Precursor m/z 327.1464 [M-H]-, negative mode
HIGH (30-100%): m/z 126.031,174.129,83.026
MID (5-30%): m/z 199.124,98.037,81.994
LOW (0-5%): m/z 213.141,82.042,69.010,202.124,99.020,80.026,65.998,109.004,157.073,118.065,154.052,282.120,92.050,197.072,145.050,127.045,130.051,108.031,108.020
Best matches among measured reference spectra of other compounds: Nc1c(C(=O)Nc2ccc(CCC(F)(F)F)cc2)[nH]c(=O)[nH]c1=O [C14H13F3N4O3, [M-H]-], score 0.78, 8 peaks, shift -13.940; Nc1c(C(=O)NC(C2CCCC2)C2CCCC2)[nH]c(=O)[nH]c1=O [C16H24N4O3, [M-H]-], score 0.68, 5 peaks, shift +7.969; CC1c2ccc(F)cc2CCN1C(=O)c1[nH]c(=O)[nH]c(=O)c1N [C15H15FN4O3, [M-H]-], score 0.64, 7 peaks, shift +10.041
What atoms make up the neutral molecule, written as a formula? C17H20N4O3
Fragment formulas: 174.129 C12H16N-, 126.031 C4H4N3O2-, 98.037 C3H4N3O-, 83.026 C3H3N2O-, 82.042 C3H4N3-
In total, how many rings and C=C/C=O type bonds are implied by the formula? 10
Q: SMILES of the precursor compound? Nc1c(C(=O)Nc2cccc(C3CCCCC3)c2)[nH]c(=O)[nH]c1=O
Compound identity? 5-amino-N-(3-cyclohexylphenyl)-2,6-dioxo-1,2,3,6-tetrahydropyrimidine-4-carboxamide
Instrument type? Bruker timsTOF Pro 2
Which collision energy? 60 eV
Collision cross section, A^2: 187.6
